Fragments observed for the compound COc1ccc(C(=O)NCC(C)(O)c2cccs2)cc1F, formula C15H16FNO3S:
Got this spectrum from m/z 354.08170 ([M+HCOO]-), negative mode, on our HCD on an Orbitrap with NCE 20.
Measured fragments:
>30%: 224.07200 308.07553 [C15H15FNO3S-]
5-30%: 44.99770
